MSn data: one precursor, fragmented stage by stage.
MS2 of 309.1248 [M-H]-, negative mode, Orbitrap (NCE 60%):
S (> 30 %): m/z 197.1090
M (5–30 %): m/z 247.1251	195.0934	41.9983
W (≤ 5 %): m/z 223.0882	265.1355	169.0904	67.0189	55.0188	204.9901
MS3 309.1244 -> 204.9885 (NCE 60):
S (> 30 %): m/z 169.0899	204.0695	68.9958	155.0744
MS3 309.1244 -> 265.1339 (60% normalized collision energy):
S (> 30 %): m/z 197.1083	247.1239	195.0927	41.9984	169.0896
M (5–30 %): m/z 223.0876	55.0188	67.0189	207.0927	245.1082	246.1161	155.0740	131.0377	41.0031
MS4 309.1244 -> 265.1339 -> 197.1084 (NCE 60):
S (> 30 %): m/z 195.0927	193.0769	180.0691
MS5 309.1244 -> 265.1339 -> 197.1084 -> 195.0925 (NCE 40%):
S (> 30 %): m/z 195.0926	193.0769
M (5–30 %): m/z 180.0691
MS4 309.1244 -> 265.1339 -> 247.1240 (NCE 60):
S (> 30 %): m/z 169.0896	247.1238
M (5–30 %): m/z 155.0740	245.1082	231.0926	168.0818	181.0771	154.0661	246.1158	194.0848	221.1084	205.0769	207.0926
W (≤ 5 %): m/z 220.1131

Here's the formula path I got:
C18H17N2O3- -(CO2)-> C17H17N2O- -(C4H4O)-> C13H13N2- -(H2)-> C13H11N2-
C18H17N2O3- -(CO2)-> C17H17N2O- -(H2O)-> C17H15N2-
Formula:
C18H18N2O3
In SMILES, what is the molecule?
c1(NC(=O)C2(C(=O)O)CC2)cc(Cc2ccccn2)ccc1C
